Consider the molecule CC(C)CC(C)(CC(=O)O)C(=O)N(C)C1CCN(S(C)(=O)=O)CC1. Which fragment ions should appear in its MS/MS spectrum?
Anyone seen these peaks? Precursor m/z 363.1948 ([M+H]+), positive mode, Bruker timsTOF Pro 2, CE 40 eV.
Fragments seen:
high (>30%)	162.0592 [C6H12NO2S+] / 193.1014 / 84.0818 [C5H10N+]
mid (5-30%)	108.0122 [C2H6NO2S+] / 83.0863 [C6H11+] / 97.1020 [C7H13+]
low (<5%)	83.0736 [C5H9N+] / 141.1030 [C7H13N2O+] / 160.0434 [C6H10NO2S+] / 156.1389 [C9H18NO+] / 125.0967 [C8H13O+] / 184.1340 [C10H18NO2+] / 82.0660 [C5H8N+]
CCS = 189.3
